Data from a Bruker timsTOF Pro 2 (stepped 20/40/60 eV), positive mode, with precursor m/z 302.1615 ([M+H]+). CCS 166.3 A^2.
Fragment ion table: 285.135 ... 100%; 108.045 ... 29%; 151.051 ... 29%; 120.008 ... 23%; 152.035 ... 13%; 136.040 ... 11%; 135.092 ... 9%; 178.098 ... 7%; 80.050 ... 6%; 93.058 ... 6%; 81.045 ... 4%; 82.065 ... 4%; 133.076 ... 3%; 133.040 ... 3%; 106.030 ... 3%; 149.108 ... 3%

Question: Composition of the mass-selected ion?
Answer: C15H20N5O2+
Question: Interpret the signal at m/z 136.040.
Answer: C7H6NO2+
Question: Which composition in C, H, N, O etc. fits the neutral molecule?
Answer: C15H19N5O2
Question: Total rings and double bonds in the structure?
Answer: 9
Question: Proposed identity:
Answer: 1-methyl-5-[2-(1H-pyrazol-3-yl)piperidine-1-carbonyl]-1H-pyrrole-3-carboxamide
Question: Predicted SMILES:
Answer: Cn1cc(C(N)=O)cc1C(=O)N1CCCCC1c1cc[nH]n1
